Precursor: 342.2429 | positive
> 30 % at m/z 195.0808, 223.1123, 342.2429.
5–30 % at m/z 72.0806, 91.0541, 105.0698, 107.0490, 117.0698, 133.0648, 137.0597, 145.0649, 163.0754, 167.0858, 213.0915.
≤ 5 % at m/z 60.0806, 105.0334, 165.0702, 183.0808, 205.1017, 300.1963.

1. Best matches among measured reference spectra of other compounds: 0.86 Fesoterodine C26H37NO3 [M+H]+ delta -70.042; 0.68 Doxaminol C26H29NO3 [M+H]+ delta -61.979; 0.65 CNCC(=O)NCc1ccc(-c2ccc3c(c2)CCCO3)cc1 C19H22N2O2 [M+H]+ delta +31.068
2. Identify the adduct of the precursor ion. [M+H]+
3. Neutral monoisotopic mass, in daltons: 341.2355
4. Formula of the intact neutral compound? C22H31NO2
5. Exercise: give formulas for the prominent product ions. 223.1123 C16H15O+; 195.0808 C14H11O+; 167.0858 C13H11+; 133.0648 C9H9O+; 91.0541 C7H7+
6. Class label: Diphenylmethanes
7. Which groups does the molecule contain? phenol; alcohol; tertiary amine; benzene ring
8. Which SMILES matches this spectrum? CC(C)N(CCC(c1ccccc1)c1cc(CO)ccc1O)C(C)C
9. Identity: Desfesoterodine
10. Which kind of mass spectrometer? Orbitrap ID-X
11. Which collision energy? merged NCE 20/45/60
